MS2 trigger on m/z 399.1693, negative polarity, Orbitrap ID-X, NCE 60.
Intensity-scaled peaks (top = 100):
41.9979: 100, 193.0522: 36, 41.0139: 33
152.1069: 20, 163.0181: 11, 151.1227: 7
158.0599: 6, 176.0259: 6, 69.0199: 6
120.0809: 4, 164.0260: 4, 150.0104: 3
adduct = [M-H]-
formula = C20H25ClN6O
class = Indoles and derivatives / Indoles
smiles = O=C(CC1(Cn2cnnn2)CCCCC1)NCCc1c[nH]c2ccc(Cl)cc12
